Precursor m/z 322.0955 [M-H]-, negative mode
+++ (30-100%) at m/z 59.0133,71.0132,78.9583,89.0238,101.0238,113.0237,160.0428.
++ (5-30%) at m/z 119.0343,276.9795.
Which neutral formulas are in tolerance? C11H16F3N5OS (0.0 ppm), C10H19Cl2N7O (-0.1 ppm), C13H14FN5O4 (-0.6 ppm), C15H21Cl2F2N (+2.7 ppm), C12H21NO7S (-3.4 ppm); 28 CHNOPSFCl formulas within 5 ppm. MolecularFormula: C12H21NO7S. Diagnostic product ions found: 113.0237 = hexuronic-acid or hexose ring fragment; 59.0133 = acetate or sugar cross-ring ion. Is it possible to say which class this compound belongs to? Lipids and lipid-like molecules > Fatty Acyls. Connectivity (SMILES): CSC=CC(=O)NCCOC1OC(CO)C(O)C(O)C1O. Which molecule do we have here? Entadamide-a-beta-d-glucopyranoside. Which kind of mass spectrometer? Orbitrap ID-X. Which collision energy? 30% (normalized).
